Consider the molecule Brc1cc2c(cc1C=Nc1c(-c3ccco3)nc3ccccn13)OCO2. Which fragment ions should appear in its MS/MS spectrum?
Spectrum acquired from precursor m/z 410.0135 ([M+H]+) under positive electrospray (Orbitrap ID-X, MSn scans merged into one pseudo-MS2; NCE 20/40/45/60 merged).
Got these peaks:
78.0337	7
78.0463	9	C6H6+
128.0494	10
155.0602	63	C10H7N2+
156.0681	43	C10H8N2+
157.0759	24	C10H9N2+
184.0630	100	C11H8N2O+
185.0709	13	C11H9N2O+
212.9545	36
244.0867	17
302.0922	42	C18H12N3O2+
410.0133	59	C19H13BrN3O3+
